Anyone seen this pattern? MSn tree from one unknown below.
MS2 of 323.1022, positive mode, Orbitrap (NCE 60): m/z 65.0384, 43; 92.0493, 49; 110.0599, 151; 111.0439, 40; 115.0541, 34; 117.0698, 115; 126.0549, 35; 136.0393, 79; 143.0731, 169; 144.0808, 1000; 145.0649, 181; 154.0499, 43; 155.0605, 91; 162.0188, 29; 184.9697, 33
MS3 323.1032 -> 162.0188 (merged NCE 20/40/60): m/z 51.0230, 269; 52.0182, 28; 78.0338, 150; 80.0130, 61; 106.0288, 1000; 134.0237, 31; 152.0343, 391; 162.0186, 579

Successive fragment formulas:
C18H15N2O4+ -(C10H11NO)-> C8H4NO3+
Q: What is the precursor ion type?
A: [M+H]+
Q: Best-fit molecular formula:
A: C18H14N2O4
Q: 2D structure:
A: N(C(=O)Nc1ccc2ccccc2c1)c1cc(O)cc(C(=O)O)c1
Q: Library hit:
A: FzM1.8
